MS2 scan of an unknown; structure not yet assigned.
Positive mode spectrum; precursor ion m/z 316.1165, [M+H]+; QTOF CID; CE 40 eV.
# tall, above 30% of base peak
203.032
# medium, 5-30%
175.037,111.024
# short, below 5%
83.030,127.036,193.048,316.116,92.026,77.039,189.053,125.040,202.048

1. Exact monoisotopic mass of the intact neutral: 315.1082
2. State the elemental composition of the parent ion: C15H17F3NO3+
3. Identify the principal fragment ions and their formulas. 203.032 C9H6F3O2+; 175.037 C8H6F3O+; 83.030 C2H5F2O+
4. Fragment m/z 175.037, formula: C8H6F3O+
5. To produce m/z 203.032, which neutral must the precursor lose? C6H11NO
6. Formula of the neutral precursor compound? C15H16F3NO3
7. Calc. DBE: 7
8. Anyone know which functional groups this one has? amide; benzene ring; trifluoromethyl
9. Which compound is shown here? 2-[3-(2,2,2-trifluoroethoxy)benzoyl]-6-oxa-2-azaspiro[3.4]octane
10. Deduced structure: c1cc(OCC(F)(F)F)cc(C(=O)N2CC3(CCOC3)C2)c1
